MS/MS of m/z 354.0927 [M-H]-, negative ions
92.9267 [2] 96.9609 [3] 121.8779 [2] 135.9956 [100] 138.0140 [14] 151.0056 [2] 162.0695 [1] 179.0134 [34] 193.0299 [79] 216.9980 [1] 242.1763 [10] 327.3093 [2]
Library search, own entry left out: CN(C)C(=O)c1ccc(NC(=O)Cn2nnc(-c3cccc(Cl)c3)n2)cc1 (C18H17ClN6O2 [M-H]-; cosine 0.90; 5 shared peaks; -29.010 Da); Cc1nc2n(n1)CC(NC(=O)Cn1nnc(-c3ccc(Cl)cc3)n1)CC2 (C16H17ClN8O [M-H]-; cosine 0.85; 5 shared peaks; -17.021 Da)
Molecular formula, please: C15H16ClF2N5O
Structural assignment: n1(CC(=O)NC2CCCC(F)(F)C2)nnc(-c2ccc(Cl)cc2)n1
Name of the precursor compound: 2-[5-(4-chlorophenyl)-2H-1,2,3,4-tetrazol-2-yl]-N-(3,3-difluorocyclohexyl)acetamide
Which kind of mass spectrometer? Bruker timsTOF Pro 2
CE: 20/40/60 eV combined
CCS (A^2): 199.4
